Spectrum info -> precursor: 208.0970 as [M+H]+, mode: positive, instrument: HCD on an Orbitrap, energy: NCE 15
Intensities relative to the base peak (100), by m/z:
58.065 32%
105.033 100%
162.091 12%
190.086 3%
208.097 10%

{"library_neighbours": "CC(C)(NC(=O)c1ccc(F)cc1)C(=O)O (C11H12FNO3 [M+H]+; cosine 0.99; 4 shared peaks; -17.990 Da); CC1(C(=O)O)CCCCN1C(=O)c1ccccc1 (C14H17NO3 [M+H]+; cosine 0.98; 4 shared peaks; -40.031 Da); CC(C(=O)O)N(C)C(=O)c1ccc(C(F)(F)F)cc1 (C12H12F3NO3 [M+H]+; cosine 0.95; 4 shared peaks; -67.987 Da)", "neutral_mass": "207.0895", "candidate_formulas": "C11H13NO3 (+0.9 ppm), C9H15F2NS (+1.9 ppm), C8H14FNO4 (-4.6 ppm)", "formula": "C11H13NO3", "fragments": "162.091 C10H12NO+, 105.033 C7H5O+, 58.065 C3H8N+", "name": "N-benzoyl-2-methylalanine", "smiles": "c1ccccc1C(=O)NC(C)(C)C(=O)O"}
